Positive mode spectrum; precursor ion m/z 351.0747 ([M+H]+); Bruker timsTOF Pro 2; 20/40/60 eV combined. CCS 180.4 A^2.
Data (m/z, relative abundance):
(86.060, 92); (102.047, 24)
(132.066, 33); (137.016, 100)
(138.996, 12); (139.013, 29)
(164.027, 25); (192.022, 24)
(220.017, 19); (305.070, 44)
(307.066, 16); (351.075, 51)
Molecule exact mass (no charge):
350.0669
Precursor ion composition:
C16H16ClN2O5+
Which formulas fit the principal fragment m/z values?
305.070 C15H14ClN2O3+, 220.017 C11H7ClNO2+, 192.022 C10H7ClNO+, 164.027 C9H7ClN+, 132.066 C5H10NO3+, 86.060 C4H8NO+
Give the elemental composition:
C16H15ClN2O5
Rings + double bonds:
10
Which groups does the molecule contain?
carboxylic acid, amide, benzene ring, morpholine, aryl chloride
Annotated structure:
O=C(O)C1COCCN1C(=O)Cc1coc(-c2ccc(Cl)cc2)n1
